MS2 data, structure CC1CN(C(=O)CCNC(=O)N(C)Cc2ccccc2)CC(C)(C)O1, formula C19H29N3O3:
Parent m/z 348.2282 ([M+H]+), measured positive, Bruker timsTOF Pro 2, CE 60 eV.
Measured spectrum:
BEGIN PEAKS
  130.123:7
  112.113:20
  98.024:3
  95.086:3
  91.055:100
  70.030:4
END PEAKS
CCS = 189.5
